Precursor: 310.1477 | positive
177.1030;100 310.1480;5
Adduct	[M+H]+
Formula	C14H17F2N5O
Precursor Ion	C14H18F2N5O+
Fragments	177.1030 C10H13N2O+
Groups	amide, pyrazole
Smiles	O=C(Nc1cnn(C(F)F)c1)c1cc(C2CCCCC2)n[nH]1
Instrument	Bruker timsTOF Pro 2
Collision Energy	20/40/60 eV combined
Ccs	178.2
